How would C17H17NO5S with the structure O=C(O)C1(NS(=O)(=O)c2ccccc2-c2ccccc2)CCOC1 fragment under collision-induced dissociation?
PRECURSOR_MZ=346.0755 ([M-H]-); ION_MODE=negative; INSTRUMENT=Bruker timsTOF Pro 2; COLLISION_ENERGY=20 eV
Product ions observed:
{153.0715, 12}
{167.0872, 5}
{217.0335, 100}
{232.0441, 11}
{272.0759, 22}
{346.0758, 76}
